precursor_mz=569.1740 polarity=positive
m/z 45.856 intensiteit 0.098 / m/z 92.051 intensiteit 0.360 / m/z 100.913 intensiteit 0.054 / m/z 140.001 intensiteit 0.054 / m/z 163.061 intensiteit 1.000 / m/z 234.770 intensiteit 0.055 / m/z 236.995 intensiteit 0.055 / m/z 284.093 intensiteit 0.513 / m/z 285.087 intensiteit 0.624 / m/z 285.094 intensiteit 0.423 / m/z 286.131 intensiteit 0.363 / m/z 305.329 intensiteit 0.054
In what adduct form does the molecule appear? [2M+H]+
What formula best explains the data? C12H16N2O4S
Annotated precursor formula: C24H33N4O8S2+
Fragment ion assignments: 92.051 C3H10NS+
Molecular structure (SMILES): NC1CCN(S(=O)(=O)c2ccc3c(c2)OCCO3)C1
Name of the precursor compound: 1-(2,3-dihydro-1,4-benzodioxine-6-sulfonyl)pyrrolidin-3-amine
Instrument: Bruker timsTOF Pro 2
CE: 20/40/60 eV combined
CCS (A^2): 250.6
